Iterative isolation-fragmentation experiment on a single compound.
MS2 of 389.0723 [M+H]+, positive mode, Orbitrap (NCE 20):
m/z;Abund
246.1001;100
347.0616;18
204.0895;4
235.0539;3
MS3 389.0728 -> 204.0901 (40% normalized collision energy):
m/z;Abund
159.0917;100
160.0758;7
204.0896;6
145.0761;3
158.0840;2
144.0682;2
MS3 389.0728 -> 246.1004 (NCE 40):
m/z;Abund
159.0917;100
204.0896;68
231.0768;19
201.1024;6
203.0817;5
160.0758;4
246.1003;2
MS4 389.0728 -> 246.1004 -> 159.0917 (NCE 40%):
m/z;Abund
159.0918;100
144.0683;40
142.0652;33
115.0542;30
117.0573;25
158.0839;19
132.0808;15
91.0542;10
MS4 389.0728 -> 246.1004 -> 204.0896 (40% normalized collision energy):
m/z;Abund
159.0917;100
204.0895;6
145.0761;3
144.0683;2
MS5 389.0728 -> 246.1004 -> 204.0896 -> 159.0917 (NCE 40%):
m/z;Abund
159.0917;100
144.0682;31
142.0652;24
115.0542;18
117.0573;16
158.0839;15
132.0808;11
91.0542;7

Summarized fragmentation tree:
C19H18ClN2O3S+ -(C8H6ClOS)-> C11H12N2O2+
C19H18ClN2O3S+ -(C6H4ClS)-> C13H14N2O3+ -(C3H3O3)-> C10H11N2+
C19H18ClN2O3S+ -(C6H4ClS)-> C13H14N2O3+ -(C2H2O)-> C11H12N2O2+ -(CHO2)-> C10H11N2+
FORMULA: C19H17ClN2O3S
SMILES: CC(=O)Nc1cccc2c1c(Sc1ccc(Cl)cc1)c(C)n2CC(=O)O
